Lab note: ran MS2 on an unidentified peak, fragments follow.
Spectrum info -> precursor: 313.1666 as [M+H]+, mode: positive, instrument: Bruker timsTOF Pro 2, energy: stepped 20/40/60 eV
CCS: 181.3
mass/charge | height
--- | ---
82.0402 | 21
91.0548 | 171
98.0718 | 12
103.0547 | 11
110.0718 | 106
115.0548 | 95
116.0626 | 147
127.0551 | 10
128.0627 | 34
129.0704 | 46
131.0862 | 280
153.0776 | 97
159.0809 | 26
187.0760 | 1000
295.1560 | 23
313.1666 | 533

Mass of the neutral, [M+H]+ basis: 313.1666 - 1.0073 = 312.1593 Da
Candidate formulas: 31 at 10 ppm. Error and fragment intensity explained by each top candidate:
C9H22ClFN8O +1.3 ppm, 73%
C8H22FN8O2P +1.9 ppm, 87%
C17H20N4O2 +2.2 ppm, 100%
C10H17FN10O +7.2 ppm, 52%
Chosen: C17H20N4O2. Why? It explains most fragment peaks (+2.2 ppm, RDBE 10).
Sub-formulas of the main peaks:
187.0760 C12H11O2+, loss of C5H10N4
153.0776 C6H9N4O+, loss of C11H12O
131.0862 C10H11+, loss of C7H10N4O2
129.0704 C10H9+, loss of C7H12N4O2
116.0626 C9H8+, loss of C8H13N4O2
115.0548 C9H7+, loss of C8H14N4O2
110.0718 C5H8N3+, loss of C12H13NO2
The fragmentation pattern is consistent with CCn1cnnc1CNC(=O)c1oc2c(C)ccc(C)c2c1C, formula C17H20N4O2.
